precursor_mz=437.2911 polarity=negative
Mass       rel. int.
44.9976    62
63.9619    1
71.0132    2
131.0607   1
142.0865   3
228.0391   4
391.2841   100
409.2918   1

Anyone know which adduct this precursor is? [M+HCOO]-. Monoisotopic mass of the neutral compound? 392.2927. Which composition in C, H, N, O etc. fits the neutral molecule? C24H40O4. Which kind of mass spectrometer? Orbitrap ID-X. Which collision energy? NCE 60%.
